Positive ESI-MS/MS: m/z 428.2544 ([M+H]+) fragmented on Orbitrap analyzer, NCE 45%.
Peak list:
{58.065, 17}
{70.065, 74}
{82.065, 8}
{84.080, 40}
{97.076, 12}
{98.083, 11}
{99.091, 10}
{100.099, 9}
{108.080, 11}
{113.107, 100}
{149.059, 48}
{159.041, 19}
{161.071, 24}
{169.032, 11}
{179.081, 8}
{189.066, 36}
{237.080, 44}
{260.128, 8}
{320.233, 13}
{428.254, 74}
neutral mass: 427.2471
precursor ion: C24H34N3O4+
fragments: 149.059 C9H9O2+, 113.107 C6H13N2+, 84.080 C5H10N+, 70.065 C4H8N+, 58.065 C3H8N+
diagnostic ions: 84.080 = tetrahydropyridinium (piperidine type)
formula: C24H33N3O4
rdbe: 10
groups: amide, tertiary amine, benzene ring, piperidine, piperazine, alkyne
smiles: CC1Oc2ccccc2OC1C(=O)N1CCC(OCC#CCN2CCN(C)CC2)CC1
